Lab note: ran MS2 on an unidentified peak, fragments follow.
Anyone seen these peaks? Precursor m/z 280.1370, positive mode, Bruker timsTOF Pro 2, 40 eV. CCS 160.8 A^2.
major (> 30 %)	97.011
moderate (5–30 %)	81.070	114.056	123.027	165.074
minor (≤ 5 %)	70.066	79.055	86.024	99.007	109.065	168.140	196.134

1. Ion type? [M+H]+
2. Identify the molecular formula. C15H21NO2S
3. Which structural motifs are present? amide, alcohol, pyrrolidine, thiophene
4. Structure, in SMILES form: N1(C(=O)C2(c3cccs3)CCCCC2)CCC(O)C1
